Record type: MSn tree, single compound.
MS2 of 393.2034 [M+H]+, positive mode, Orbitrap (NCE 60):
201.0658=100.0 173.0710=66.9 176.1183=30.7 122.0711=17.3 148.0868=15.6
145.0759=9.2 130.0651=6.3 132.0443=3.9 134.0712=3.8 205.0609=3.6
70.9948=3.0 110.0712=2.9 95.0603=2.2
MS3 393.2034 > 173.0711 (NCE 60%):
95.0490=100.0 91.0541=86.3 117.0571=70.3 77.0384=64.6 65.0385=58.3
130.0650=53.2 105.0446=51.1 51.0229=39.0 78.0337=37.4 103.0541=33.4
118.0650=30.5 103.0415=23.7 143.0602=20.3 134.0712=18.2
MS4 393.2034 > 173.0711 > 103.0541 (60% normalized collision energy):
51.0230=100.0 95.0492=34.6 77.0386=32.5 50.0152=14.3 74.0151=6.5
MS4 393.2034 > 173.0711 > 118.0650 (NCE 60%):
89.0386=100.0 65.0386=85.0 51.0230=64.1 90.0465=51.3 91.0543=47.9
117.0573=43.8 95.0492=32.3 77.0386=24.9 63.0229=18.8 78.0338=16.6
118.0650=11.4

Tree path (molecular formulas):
C21H25N6O2+ -(C11H16N4O)-> C10H9N2O+ -(C2HNO)-> C8H8N+
Formula: C21H24N6O2
Smiles: Cc1ccc(N2CCCC(NC(=O)c3ccc(-n4c(C)c[nH]c4=O)cc3)C2)nn1
